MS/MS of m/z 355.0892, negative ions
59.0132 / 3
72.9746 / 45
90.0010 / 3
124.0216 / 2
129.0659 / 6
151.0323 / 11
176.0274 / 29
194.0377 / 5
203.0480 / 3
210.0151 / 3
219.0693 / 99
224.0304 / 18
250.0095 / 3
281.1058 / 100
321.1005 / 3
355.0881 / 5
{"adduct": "[M-H]-", "neutral_mass": "356.0977", "formula": "C14H20N4O3S2", "smiles": "Cc1sc2nc(SCC(=O)NCCOCCO)nc(N)c2c1C", "instrument": "Orbitrap ID-X", "collision_energy": "30% (normalized)"}
